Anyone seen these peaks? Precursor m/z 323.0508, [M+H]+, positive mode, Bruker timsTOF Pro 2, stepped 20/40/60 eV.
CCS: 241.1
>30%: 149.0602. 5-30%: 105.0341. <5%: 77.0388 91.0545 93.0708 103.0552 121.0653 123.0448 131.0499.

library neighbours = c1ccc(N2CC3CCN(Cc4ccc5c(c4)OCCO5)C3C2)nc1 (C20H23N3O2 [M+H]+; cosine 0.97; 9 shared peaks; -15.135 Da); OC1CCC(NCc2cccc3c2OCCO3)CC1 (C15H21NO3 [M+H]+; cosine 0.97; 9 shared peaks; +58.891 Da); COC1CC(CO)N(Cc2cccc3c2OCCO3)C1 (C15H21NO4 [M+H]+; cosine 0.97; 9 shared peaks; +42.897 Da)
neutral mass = 322.0430
formula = C16H15ClO3S
fragments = 149.0602 C9H9O2+; 121.0653 C8H9O+; 105.0341 C7H5O+; 103.0552 C8H7+; 91.0545 C7H7+; 77.0388 C6H5+
rdbe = 9
groups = benzene ring; aryl chloride
smiles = O=S(Cc1ccccc1Cl)Cc1cccc2c1OCCO2
